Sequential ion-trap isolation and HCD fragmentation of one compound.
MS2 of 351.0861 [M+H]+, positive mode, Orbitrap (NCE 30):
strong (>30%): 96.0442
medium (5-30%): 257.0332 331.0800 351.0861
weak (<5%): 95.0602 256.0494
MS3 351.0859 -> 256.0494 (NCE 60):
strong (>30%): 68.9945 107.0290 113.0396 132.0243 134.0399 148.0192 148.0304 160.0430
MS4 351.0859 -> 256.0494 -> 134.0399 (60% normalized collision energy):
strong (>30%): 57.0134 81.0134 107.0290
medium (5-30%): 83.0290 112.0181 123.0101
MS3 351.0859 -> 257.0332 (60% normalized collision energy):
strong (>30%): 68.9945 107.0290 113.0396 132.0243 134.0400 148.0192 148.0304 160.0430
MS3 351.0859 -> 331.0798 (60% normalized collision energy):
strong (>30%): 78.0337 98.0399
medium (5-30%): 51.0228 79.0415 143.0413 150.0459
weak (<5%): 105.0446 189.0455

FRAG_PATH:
C16H11F4N4O+ -(C5H5NO)-> C11H6F4N3+
C16H11F4N4O+ -(C5H6N2)-> C11H5F4N2O+
C16H11F4N4O+ -(FH)-> C16H10F3N4O+
Neutral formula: C16H10F4N4O. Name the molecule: 1-(2-fluorophenyl)-N-(pyridin-4-yl)-5-(trifluoromethyl)-1H-pyrazole-4-carboxamide. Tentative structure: c1(C(F)(F)F)c(C(=O)Nc2ccncc2)cnn1-c1ccccc1F.
